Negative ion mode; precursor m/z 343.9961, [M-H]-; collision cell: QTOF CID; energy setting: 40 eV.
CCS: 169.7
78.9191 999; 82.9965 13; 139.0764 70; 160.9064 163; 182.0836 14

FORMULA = C13H16BrNO3S
FRAGMENTS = 160.9064 C4H2BrS-, 139.0764 C8H11O2-, 78.9191 Br-
GROUPS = carboxylic acid; amide; thiophene; aryl bromide
NAME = 1-(3-bromothiophene-2-amido)-4-methylcyclohexane-1-carboxylic acid
SMILES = C1CC(NC(=O)c2sccc2Br)(C(=O)O)CCC1C
